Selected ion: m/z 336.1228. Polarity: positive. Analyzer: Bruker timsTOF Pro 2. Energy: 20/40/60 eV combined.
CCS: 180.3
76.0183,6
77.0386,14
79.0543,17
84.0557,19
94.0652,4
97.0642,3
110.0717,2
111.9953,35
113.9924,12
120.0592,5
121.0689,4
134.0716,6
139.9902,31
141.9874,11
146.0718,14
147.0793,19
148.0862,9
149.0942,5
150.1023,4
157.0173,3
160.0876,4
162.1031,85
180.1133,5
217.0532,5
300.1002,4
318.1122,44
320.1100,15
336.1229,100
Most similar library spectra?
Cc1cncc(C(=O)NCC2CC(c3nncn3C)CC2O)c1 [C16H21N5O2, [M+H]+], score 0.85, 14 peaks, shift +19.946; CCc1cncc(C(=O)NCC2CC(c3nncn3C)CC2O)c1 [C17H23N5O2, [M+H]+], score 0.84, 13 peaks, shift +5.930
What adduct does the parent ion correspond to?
[M+H]+
Chemical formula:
C15H18ClN5O2
Annotate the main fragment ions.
318.1122 C15H17ClN5O+, 162.1031 C9H12N3+, 111.9953 C5H3ClN+
Which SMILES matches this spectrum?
n1cc(Cl)cc(C(=O)NCC2CC(c3nncn3C)CC2O)c1
